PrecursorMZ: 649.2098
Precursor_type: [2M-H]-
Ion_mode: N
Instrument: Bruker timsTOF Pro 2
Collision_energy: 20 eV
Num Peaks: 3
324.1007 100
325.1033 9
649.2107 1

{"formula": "C16H20ClNO4", "precursor_ion": "C32H39Cl2N2O8-", "fragments": "324.1007 C16H19ClNO4-"}
